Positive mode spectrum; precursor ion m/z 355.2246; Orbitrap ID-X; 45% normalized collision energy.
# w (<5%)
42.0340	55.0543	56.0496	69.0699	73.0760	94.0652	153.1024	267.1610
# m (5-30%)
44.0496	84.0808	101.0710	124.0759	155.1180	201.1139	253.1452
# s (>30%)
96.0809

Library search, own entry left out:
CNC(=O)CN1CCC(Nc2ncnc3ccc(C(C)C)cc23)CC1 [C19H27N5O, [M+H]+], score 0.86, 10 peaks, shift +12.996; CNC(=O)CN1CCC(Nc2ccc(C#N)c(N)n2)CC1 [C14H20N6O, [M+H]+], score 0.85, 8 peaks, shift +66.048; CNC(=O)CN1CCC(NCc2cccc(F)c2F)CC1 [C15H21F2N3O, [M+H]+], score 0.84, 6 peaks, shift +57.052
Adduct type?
[M+H]+
Monoisotopic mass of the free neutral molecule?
354.2168
Composition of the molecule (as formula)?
C19H26N6O
Major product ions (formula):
253.1452 C15H17N4+, 201.1139 C11H13N4+, 155.1180 C8H15N2O+, 124.0759 C7H10NO+, 101.0710 C4H9N2O+, 96.0809 C6H10N+, 84.0808 C5H10N+, 44.0496 C2H6N+
Identify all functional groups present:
amide, tertiary amine, pyridine, piperidine, pyrimidine
Structure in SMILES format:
c1cnccc1-c1nc(CC)cc(NC2CCN(CC(=O)NC)CC2)n1
